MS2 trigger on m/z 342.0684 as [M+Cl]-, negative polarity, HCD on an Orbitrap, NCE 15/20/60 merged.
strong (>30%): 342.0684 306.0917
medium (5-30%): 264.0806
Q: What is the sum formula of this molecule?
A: C14H17N3O3S
Q: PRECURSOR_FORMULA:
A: C14H17ClN3O3S-
Q: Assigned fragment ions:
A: 306.0917 C14H16N3O3S-, 264.0806 C12H14N3O2S-
Q: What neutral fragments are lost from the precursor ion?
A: ClH (hydrogen chloride) to 306.0917
Q: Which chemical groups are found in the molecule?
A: ester; amide; methoxy; pyridine; thiophene
Q: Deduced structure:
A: c1(NCCCNC(C)=O)ncc(C(=O)OC)c2sccc12
